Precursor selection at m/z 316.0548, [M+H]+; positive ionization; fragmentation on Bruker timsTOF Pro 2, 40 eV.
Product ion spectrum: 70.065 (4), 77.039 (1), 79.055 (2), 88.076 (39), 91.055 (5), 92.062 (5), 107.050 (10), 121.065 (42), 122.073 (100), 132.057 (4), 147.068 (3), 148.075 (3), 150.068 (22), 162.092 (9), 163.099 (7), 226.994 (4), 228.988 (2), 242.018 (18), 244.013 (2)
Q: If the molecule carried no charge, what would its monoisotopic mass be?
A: 315.0470
Q: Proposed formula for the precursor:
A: C13H19BrNO3+
Q: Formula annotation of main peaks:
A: 242.018 C10H13BrNO+; 163.099 C10H13NO+; 162.092 C10H12NO+; 150.068 C9H10O2+; 122.073 C8H10O+; 121.065 C8H9O+; 107.050 C7H7O+; 88.076 C4H10NO+
Q: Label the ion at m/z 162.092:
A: C10H12NO+
Q: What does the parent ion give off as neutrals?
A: C3H6O2 (C3H6O2 (methyl acetate or propionic acid)) to 242.018
Q: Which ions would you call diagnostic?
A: 91.055 = benzyl/tropylium
Q: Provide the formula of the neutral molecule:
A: C13H18BrNO3
Q: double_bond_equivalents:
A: 5
Q: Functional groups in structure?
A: amide; alcohol; methoxy; benzene ring; aryl bromide
Q: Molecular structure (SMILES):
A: CCC(=O)N(C)C(CO)c1cc(OC)ccc1Br
